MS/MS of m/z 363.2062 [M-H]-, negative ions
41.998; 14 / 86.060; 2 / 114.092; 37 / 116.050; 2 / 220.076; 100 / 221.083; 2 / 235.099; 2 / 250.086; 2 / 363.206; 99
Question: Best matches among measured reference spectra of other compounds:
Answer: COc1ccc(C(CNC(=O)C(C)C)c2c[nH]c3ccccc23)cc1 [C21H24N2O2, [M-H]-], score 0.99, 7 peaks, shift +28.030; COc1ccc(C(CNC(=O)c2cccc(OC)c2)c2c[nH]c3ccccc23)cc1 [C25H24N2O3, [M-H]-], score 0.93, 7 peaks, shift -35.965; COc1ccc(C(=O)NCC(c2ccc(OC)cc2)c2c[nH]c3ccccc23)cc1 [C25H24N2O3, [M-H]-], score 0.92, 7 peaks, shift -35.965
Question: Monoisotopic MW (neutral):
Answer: 364.2151
Question: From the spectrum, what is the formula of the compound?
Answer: C23H28N2O2
Question: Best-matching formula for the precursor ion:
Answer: C23H27N2O2-
Question: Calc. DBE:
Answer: 11
Question: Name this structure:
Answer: 2-ethyl-N-[2-(1H-indol-3-yl)-2-(4-methoxyphenyl)ethyl]butanamide
Question: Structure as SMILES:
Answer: CCC(CC)C(=O)NCC(c1ccc(OC)cc1)c1c[nH]c2ccccc12
Question: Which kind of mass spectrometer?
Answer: Orbitrap ID-X
Question: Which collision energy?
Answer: NCE 20/45/60 merged
